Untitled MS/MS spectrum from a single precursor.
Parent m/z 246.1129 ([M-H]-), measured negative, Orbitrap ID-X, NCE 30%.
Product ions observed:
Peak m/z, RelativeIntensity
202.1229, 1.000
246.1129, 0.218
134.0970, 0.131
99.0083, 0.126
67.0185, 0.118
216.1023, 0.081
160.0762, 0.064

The [M-H]- assignment implies a neutral mass of 246.1129 + 1.0073 = 247.1202 Da.
5 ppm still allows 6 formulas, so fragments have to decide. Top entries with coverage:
C9H18ClN5O +0.8 ppm, 16%
C8H18N5O2P +1.5 ppm, 21%
C12H19F2NS -1.8 ppm, 17%
C14H17NO3 -2.7 ppm, 100%
C7H14FN7O2 +3.5 ppm, 21%
Best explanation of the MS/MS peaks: C14H17NO3 (-2.7 ppm, RDBE 7).
Peak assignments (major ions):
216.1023 C13H14NO2-, loss of formaldehyde (CH2O)
202.1229 C13H16NO-, loss of carbon dioxide (CO2)
160.0762 C10H10NO-, loss of C4H6O2
134.0970 C9H12N-, loss of C5H4O3
99.0083 C4H3O3-, loss of C10H13N
67.0185 C4H3O-, loss of C10H13NO2
Spectrum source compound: Cc1cc(C)c(N2CC(C(=O)O)CC2=O)c(C)c1, C14H17NO3.
